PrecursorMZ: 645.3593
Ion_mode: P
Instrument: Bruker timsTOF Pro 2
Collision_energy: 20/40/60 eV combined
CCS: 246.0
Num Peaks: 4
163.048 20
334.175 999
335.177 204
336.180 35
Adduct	[2M+Na]+
Formula	C15H25N3O4
Groups	amide, carbamate
Smiles	CCNC(=O)C1(NC(=O)CCN2CCOC2=O)CCCCC1
